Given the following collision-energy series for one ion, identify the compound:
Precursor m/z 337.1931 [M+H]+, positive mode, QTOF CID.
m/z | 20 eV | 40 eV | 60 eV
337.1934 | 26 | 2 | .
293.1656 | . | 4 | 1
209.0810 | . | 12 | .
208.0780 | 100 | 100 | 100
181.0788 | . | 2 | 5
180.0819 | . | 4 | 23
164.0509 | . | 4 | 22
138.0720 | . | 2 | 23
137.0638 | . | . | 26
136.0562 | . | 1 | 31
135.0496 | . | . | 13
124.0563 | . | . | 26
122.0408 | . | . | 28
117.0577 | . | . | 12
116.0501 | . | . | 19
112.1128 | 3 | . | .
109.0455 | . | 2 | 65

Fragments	208.0780 C11H11FNO2+, 180.0819 C10H11FNO+, 164.0509 C9H7FNO+, 138.0720 C8H9FN+, 137.0638 C8H8FN+, 136.0562 C8H7FN+, 135.0496 C8H6FN+, 124.0563 C7H7FN+
Formula	C18H25FN2O3
Smiles	O=C(NC(CO)C1CCCC1)c1ccc(N2CCOCC2)c(F)c1
Name	N-(1-cyclopentyl-2-hydroxyethyl)-3-fluoro-4-(morpholin-4-yl)benzamide
